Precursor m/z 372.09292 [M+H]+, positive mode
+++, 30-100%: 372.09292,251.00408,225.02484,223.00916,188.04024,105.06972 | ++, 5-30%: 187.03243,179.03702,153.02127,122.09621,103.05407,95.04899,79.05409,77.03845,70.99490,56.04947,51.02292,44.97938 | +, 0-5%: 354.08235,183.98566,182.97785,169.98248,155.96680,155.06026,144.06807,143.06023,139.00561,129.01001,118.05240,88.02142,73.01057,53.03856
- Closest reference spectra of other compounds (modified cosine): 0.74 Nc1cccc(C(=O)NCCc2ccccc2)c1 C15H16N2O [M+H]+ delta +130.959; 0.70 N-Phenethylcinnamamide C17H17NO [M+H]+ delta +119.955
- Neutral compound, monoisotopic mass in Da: 371.0859
- From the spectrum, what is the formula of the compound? C19H18ClN3OS
- Exercise: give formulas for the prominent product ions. 225.02484 C10H10ClN2S+; 223.00916 C10H8ClN2S+; 105.06972 C8H9+
- Which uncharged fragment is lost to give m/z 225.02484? C9H9NO
- Which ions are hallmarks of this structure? 77.03845 = phenyl
- Which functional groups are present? amide; aniline nitrogen; benzene ring; thiazole; aryl chloride
- Give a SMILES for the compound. O=C(Cc1csc(Nc2cccc(Cl)c2)n1)NCCc1ccccc1
- Instrument: Orbitrap ID-X, MSn scans merged into one pseudo-MS2
- CE: merged NCE 20/30/40/60
